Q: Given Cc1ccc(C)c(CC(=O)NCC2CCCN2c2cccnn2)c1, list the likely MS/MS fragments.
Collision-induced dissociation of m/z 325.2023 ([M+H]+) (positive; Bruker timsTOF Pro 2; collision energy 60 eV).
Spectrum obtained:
81.045:14 91.055:23 96.056:6 104.062:6 107.061:6 108.056:56 117.070:6 119.086:68 120.056:48 133.064:6 134.072:35 162.103:100
